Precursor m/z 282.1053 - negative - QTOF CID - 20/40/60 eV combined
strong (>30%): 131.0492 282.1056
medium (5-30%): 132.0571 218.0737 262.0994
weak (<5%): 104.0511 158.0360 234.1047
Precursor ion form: [M-H]-. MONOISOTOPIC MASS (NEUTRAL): 283.1121. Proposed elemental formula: C16H14FN3O. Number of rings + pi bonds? 11. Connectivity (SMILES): O=C(CCc1ccccc1F)Nc1cccc2cn[nH]c12.
